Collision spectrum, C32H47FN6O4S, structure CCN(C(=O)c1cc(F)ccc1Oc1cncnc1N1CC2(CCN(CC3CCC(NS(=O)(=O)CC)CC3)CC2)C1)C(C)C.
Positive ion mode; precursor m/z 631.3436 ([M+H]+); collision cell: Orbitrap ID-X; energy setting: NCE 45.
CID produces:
58.0650 12
67.0540 16
95.0854 100
96.0806 27
100.1119 14
109.0885 14
110.0963 97
124.1120 21
262.0627 16
313.1958 19
341.1420 41
544.2413 45
